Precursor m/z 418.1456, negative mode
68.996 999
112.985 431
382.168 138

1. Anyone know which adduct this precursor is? [M+Cl]-
2. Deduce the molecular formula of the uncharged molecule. C20H22FN5O2
3. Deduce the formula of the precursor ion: C20H22ClFN5O2-
4. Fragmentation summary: 382.168 C20H21FN5O2-
5. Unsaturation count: 12
6. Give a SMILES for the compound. CC(=O)Nc1cn[nH]c1C1CCCN(C(=O)Cc2c[nH]c3cc(F)ccc23)C1
7. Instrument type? Orbitrap ID-X, MSn scans merged into one pseudo-MS2
8. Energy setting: stepped or merged NCE 15/20/40/60
